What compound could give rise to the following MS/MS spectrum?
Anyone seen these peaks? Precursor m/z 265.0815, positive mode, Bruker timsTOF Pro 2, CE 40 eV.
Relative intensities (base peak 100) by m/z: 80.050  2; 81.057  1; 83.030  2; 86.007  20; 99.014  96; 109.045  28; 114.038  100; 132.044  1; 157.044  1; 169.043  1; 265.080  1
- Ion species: [M+H]+
- Which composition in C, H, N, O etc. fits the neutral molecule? C13H13FN2OS
- Report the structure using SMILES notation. CCc1ncc(C(=O)NCc2ccc(F)cc2)s1
